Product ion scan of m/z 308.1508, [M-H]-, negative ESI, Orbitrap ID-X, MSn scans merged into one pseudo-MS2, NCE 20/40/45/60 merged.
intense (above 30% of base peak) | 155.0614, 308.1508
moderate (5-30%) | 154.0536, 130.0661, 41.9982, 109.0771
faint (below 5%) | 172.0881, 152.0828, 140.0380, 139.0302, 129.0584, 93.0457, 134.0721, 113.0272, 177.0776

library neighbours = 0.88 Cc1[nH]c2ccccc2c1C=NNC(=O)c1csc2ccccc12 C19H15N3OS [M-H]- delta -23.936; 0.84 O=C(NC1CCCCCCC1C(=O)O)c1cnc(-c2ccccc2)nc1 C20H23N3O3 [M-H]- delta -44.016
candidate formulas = C12H19F4N5 (+1.4 ppm), C17H19N5O (-2.9 ppm), C9H21ClFN9 (-3.8 ppm), C10H24N5O4P (+4.8 ppm); 11 CHNOPSFCl formulas within 5 ppm
formula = C17H19N5O
fragments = 155.0614 C10H7N2-, 154.0536 C10H6N2-, 130.0661 C9H8N-
name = 3-isopropyl-N'-[(2-methyl-1H-indol-3-yl)methylene]-1H-pyrazole-5-carbohydrazide
smiles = Cc1[nH]c2ccccc2c1C=NNC(=O)c1cc(C(C)C)[nH]n1
